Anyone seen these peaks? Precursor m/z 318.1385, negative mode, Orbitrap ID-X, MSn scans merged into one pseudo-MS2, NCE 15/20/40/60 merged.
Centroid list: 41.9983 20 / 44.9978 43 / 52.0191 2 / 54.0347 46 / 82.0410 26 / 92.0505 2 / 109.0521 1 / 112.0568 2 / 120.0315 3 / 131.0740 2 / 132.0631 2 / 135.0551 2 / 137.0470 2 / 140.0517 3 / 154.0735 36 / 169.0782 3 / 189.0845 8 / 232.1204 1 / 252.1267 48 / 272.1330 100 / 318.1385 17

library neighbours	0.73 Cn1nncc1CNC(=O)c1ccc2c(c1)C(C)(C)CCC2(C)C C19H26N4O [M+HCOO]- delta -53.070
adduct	[M+HCOO]-
candidate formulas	C11H17F2N5O (+0.7 ppm), C13H21ClFN3 (-1.9 ppm), C8H18F3N5O2 (-3.5 ppm), C14H16FN5 (+4.8 ppm); 5 CHNOPSFCl formulas within 5 ppm
formula	C11H17F2N5O
fragments	272.1330 C11H16F2N5O-, 252.1267 C11H15FN5O-, 154.0735 C5H8N5O-, 82.0410 C3H4N3-, 54.0347 C3H4N-
smiles	Cn1nncc1CNC(=O)NC1CCC(F)(F)CC1
